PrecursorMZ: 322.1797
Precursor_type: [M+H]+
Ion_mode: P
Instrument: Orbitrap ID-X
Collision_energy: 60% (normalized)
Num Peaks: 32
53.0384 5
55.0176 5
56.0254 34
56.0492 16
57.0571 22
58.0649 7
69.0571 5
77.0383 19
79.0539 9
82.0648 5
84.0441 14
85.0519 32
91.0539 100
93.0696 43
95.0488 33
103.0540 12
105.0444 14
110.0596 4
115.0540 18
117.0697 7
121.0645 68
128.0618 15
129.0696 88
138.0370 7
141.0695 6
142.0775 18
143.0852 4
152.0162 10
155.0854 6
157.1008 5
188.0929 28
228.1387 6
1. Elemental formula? C21H23NO2
2. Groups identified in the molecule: amide, benzene ring
3. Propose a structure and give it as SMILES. CC(Oc1ccccc1)C(=O)N1CC2(CC(c3ccccc3)C2)C1
